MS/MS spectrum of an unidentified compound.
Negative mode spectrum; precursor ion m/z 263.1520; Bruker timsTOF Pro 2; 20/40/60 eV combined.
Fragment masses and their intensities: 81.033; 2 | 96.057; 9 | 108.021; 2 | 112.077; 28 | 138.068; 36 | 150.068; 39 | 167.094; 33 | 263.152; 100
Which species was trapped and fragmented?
[M-H]-
So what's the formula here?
C13H20N4O2
Top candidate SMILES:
Cn1cc(NC(=O)CCNC(=O)C2CCCC2)cn1
